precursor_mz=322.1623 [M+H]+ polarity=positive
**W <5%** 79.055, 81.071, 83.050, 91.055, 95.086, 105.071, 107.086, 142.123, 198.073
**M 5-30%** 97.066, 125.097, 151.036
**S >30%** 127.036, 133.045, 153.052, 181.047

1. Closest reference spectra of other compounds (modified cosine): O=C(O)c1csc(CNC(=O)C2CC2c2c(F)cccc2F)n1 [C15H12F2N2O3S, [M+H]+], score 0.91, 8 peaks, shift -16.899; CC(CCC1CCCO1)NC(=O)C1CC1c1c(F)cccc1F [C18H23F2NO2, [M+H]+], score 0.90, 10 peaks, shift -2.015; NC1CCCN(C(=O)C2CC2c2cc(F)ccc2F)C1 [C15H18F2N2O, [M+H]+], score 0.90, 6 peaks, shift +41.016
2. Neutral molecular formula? C18H21F2NO2
3. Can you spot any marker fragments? 91.055 = benzyl/tropylium
4. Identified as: 2-(2,6-difluorophenyl)-N-{7,7-dimethyl-2-oxabicyclo[3.2.0]heptan-6-yl}cyclopropane-1-carboxamide
5. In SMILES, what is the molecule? CC1(C)C(NC(=O)C2CC2c2c(F)cccc2F)C2CCOC21
6. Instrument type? Bruker timsTOF Pro 2
7. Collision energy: 40 eV
8. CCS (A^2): 172.9
